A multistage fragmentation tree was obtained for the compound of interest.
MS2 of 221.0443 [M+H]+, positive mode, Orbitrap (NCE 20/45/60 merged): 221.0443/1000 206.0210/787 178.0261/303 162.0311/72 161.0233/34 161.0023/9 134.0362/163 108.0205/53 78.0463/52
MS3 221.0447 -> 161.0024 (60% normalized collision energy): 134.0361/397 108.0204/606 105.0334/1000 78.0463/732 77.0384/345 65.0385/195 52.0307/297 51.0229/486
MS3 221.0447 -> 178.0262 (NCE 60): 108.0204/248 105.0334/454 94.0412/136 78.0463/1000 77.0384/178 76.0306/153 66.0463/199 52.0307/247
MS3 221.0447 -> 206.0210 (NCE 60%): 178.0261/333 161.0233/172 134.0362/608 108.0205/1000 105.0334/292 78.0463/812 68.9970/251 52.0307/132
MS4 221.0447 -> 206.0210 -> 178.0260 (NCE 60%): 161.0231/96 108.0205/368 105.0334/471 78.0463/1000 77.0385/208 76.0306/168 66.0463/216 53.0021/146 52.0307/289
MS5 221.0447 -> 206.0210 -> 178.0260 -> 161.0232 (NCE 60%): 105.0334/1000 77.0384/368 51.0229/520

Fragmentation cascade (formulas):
C11H9O5+ -(C2H3O)-> C9H6O4+
C11H9O5+ -(CH3)-> C10H6O5+ -(CO)-> C9H6O4+ -(HO)-> C9H5O3+
{"formula": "C11H8O5", "smiles": "COc1cccc2oc(C(=O)O)cc(=O)c12", "name": "5-METHOXY-4-OXO-4H-CHROMENE-2-CARBOXYLIC ACID"}
